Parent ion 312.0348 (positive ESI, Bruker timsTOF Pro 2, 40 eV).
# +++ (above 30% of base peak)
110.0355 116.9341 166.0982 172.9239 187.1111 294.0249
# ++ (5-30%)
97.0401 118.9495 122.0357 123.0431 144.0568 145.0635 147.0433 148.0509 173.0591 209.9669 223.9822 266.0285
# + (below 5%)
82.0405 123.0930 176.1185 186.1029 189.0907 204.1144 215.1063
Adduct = [M+H]+
Neutral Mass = 311.0269
Precursor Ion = C12H15BrN3O2+
Fragments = 172.9239 C5H2BrO2+; 166.0982 C8H12N3O+; 110.0355 C4H4N3O+
Formula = C12H14BrN3O2
Rdbe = 7
Groups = amide, furan, pyrazole, aryl bromide
Smiles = CCCCc1cc(NC(=O)c2ccc(Br)o2)[nH]n1
